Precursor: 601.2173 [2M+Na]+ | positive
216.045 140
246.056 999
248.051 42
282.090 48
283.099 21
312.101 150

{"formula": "C16H19NO2S", "rdbe": "8", "groups": "amide, thiophene", "smiles": "O=C(NCC1OCCc2sccc21)C1CC2C=CC1C2", "instrument": "Bruker timsTOF Pro 2", "collision_energy": "60 eV", "ccs": "239.1"}
